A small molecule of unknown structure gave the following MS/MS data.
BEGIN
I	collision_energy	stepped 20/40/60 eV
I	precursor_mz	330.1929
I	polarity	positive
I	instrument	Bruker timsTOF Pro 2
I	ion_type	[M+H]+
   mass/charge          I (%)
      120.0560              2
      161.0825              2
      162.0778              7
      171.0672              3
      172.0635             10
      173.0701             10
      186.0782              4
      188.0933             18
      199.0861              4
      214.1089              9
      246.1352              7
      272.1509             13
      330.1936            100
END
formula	C17H23N5O2
smiles	OCC1CC(Nc2nc3cccnc3nc2NC2CC(CO)C2)C1
